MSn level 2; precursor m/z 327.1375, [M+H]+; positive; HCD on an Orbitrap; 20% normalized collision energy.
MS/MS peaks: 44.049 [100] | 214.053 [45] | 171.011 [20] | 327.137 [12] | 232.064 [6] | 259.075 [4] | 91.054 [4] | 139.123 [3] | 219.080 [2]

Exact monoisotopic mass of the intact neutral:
326.1300
The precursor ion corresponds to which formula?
C15H23N2O4S+
Major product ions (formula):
214.053 C9H12NO3S+, 171.011 C7H7O3S+, 44.049 C2H6N+
What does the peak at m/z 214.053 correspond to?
C9H12NO3S+
What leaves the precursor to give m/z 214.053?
C6H11NO
What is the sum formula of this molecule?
C15H22N2O4S
Double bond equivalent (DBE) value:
6
Substructure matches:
amide, methoxy, sulfonamide, benzene ring
Give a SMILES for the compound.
COc1ccc(S(=O)(=O)N(C)CC(=O)NC2CCCC2)cc1
